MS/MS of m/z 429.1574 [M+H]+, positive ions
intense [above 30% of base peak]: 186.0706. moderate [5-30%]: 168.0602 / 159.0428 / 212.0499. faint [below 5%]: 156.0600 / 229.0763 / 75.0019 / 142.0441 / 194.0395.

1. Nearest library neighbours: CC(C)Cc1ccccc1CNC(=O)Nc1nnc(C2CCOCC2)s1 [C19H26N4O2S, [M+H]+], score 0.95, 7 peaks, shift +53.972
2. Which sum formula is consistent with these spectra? C19H23F3N4O2S
3. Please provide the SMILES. CCCC(NC(=O)Nc1nnc(C2CCOCC2)s1)c1cccc(C(F)(F)F)c1
4. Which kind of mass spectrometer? Bruker timsTOF Pro 2
5. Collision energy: 40 eV
6. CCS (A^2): 204.4
